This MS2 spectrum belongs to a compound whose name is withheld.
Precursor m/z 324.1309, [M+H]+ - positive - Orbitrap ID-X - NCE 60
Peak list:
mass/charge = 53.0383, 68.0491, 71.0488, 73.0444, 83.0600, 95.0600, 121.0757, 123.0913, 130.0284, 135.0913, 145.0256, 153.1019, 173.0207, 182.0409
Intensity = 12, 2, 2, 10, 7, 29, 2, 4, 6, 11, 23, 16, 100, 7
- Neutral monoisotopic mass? 323.1245
- Which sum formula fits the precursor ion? C16H17F3N3O+
- Main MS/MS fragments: 173.0207 C8H4F3O+; 145.0256 C7H4F3+; 95.0600 C5H7N2+
- Formula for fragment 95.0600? C5H7N2+
- What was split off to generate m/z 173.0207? C8H13N3
- Anyone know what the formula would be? C16H16F3N3O
- Number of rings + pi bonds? 9
- Structural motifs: amide, benzene ring, pyrazole, trifluoromethyl
- So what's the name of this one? 4-methyl-1-({1-[2-(trifluoromethyl)benzoyl]azetidin-3-yl}methyl)-1H-pyrazole
- Enter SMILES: c1(C(=O)N2CC(Cn3cc(C)cn3)C2)ccccc1C(F)(F)F
